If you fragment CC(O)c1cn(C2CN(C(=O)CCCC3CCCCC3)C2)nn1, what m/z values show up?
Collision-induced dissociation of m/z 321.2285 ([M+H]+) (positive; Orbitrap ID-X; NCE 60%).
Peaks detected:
STRONG at m/z 72.081 [C4H10N+] 56.049 [C3H6N+].
MEDIUM at m/z 67.054 [C5H7+] 94.065 [C6H8N+] 93.070 [C7H9+] 79.054 [C6H7+] 69.045.
